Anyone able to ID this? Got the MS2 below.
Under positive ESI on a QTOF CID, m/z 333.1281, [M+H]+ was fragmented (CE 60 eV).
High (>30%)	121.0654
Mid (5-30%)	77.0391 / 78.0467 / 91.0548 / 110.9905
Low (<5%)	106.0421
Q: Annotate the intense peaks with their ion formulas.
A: 121.0654 C8H9O+; 91.0548 C7H7+; 77.0391 C6H5+
Q: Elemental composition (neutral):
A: C17H20N2O3S
Q: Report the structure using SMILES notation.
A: O=C(CCCNC(=O)c1cccs1)NCc1ccc(OC)cc1
